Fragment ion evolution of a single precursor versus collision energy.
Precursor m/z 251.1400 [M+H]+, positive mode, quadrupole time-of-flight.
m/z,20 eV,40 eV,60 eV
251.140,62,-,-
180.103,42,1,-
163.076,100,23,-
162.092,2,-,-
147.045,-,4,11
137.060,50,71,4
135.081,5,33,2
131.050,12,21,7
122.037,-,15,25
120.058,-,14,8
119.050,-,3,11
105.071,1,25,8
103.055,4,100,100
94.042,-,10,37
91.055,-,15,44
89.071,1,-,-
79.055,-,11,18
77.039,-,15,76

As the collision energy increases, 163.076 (C10H11O2+) gives way to 103.055 (C8H7+) as the dominant ion.
1. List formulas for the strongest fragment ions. 180.103 C10H14NO2+; 163.076 C10H11O2+; 147.045 C9H7O2+; 137.060 C8H9O2+; 135.081 C9H11O+; 131.050 C9H7O+; 122.037 C7H6O2+; 120.058 C8H8O+
2. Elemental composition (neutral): C13H18N2O3
3. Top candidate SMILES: CCNC(=O)NC1COc2c(cccc2OC)C1
4. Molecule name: 3-ethyl-1-(8-methoxy-3,4-dihydro-2H-1-benzopyran-3-yl)urea
